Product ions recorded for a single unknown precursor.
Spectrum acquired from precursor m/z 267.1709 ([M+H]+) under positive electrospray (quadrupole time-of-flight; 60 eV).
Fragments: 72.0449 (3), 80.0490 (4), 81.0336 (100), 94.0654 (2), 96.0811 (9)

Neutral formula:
C14H22N2O3
Annotation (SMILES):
CN(C)C(=O)CC1(O)CCCN(Cc2ccco2)C1
